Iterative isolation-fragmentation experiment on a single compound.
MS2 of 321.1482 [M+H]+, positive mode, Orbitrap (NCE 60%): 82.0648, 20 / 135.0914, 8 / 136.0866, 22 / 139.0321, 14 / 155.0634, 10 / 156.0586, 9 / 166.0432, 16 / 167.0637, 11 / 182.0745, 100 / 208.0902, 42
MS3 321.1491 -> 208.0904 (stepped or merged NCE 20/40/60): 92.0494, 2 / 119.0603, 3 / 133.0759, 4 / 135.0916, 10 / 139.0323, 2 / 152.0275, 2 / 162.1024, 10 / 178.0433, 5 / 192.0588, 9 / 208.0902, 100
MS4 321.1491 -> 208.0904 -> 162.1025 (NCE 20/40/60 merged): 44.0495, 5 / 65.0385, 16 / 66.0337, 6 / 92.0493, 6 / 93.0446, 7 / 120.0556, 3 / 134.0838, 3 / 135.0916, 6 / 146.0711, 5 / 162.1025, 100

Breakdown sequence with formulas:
C14H21N6OS+ -(C4H7N3O)-> C10H14N3S+ -(CH2S)-> C9H12N3+
{"formula": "C14H20N6OS", "smiles": "n1c(CN2CCN(c3nc(SC)ncc3C)CC2)noc1C"}
